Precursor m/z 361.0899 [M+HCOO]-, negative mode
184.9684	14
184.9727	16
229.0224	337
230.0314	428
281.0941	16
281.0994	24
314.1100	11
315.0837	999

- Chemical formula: C13H20N2O3S2
- Identify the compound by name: 2-({[3-(dimethylsulfamoyl)phenyl]methyl}sulfanyl)-N-methylpropanamide
- Write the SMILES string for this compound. CNC(=O)C(C)SCc1cccc(S(=O)(=O)N(C)C)c1
- Which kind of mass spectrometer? Bruker timsTOF Pro 2
- CE: 20 eV
- Collision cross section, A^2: 186.8
